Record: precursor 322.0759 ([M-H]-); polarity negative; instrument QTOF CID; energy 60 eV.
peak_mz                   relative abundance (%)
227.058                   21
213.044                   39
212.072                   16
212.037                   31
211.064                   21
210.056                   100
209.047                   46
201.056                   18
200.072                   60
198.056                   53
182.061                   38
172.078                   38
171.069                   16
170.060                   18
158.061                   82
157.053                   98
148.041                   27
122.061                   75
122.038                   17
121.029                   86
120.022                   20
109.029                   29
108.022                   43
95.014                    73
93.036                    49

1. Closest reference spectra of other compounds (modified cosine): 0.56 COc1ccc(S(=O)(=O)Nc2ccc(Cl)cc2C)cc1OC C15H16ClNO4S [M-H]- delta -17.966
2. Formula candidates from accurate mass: C15H17NO5S (+1.3 ppm), C10H20F3NO3S2 (-1.5 ppm), C10H12F3N5O4 (-3.0 ppm), C10H17F4NO4S (+5.4 ppm); 66 CHNOPSFCl formulas within 10 ppm
3. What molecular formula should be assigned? C15H17NO5S
4. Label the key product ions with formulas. 122.061 C7H8NO-; 122.038 C7H6O2-; 121.029 C7H5O2-; 120.022 C7H4O2-; 93.036 C6H5O-
5. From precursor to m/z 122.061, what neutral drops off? C8H8O4S
6. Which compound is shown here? N-(3-hydroxy-4-methylphenyl)-3,4-dimethoxybenzene-1-sulfonamide
7. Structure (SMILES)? c1(O)cc(NS(=O)(=O)c2ccc(OC)c(OC)c2)ccc1C
